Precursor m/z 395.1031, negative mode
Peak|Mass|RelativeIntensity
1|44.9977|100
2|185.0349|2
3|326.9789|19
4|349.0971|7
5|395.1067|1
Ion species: [M+HCOO]-. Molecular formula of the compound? C15H18N4O4S. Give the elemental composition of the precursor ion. C16H19N4O6S-. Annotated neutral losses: CH2O2 (formic acid from the adduct) to 349.0971. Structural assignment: CS(=O)(=O)N1CCN(C(=O)Cn2c(=O)cnc3ccccc32)CC1. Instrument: Orbitrap ID-X. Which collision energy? NCE 15%.
